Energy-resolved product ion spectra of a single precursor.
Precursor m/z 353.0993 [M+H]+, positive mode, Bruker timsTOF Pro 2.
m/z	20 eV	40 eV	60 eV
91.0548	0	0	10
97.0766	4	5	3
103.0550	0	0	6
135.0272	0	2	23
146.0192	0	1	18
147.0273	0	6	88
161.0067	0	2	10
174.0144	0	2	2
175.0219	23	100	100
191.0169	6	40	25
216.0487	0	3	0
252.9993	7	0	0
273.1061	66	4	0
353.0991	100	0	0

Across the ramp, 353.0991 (C16H21N2O3S2+) is the base peak at the low end and 175.0219 (C10H7OS+) at the high end.
Write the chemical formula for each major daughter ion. 273.1061 C15H17N2OS+, 175.0219 C10H7OS+, 161.0067 C9H5OS+, 147.0273 C9H7S+, 146.0192 C9H6S+, 135.0272 C8H7S+. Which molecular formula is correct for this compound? C16H20N2O3S2. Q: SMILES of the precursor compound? CC1CNCCN1C(=O)c1sc2ccccc2c1CS(C)(=O)=O.
